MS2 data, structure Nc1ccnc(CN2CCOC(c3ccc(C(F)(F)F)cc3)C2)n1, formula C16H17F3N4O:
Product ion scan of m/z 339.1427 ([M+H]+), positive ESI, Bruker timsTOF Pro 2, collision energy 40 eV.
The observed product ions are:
|m/e|RA|annotation|
|-----|-----|-----|
|278.090|10|C14H11F3N3+|
|244.095|13|C12H13F3NO+|
|214.084|10|C11H11F3N+|
|200.069|28|C10H9F3N+|
|151.098|98|C7H11N4+|
|134.071|24|C7H8N3+|
|124.087|15|C6H10N3+|
|123.070|15||
|122.072|15|C6H8N3+|
|109.064|100||
|108.056|11|C5H6N3+|
|96.055|25|C4H6N3+|
CCS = 180.6
